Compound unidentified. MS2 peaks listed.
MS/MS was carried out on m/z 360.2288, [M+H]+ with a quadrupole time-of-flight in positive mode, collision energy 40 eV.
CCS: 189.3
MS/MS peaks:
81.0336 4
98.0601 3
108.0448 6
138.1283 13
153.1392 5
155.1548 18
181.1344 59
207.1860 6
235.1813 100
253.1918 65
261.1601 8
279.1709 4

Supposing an [M+H]+ ion, M works out to 360.2288 - 1.0073 = 359.2215 Da.
How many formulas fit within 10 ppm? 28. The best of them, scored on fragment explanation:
C17H30FN3O4 -1.4 ppm, 96%
C20H29N3O3 +1.8 ppm, 100%
C15H30ClN7O +4.1 ppm, 100%
C14H30N7O2P +4.6 ppm, 100%
C13H26FN9O2 +6.1 ppm, 98%
Candidate C20H29N3O3 preferred (+1.8 ppm, RDBE 8); candidates such as C15H30ClN7O achieve the same coverage only with more heteroatom kinds.
So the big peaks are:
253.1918 C14H25N2O2+, loss of C6H5NO
235.1813 C14H23N2O+, loss of C6H7NO2
181.1344 C10H17N2O+, loss of C10H13NO2
155.1548 C9H19N2+, loss of C11H11NO3
138.1283 C9H16N+, loss of C11H14N2O3
Fragment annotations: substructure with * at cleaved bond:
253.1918 *N1CCC2(CC1)CC(C)N(C(=O)C1CC(O)C1)C2
235.1813 *C1CC(C(=O)N2CC3(CCN(*)CC3)CC2C)C1
155.1548 *N1CCC2(CC1)CC(C)N(*)C2
Top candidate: (1s,3s)-3-[3-methyl-8-(3-methyl-1H-pyrrole-2-carbonyl)-2,8-diazaspiro[4.5]decane-2-carbonyl]cyclobutan-1-ol, C20H29N3O3, SMILES Cc1cc[nH]c1C(=O)N1CCC2(CC1)CC(C)N(C(=O)C1CC(O)C1)C2
